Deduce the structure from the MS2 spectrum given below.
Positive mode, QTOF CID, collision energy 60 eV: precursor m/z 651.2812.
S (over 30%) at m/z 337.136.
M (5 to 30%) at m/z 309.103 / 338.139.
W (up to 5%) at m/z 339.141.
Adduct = [2M+Na]+
Formula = C18H22N2OS
Name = 4-cyclobutyl-N-[2-(1,3-thiazol-2-yl)butan-2-yl]benzamide
Smiles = CCC(C)(NC(=O)c1ccc(C2CCC2)cc1)c1nccs1
